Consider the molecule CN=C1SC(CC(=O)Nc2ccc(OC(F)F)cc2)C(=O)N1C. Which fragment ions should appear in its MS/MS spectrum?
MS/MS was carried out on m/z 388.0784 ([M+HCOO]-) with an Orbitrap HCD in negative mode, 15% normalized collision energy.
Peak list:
dominant (above 30% of base peak): 103.0330 [C3H7N2S-] / 342.0723 [C14H14F2N3O3S-]
intermediate (5-30%): 272.0190
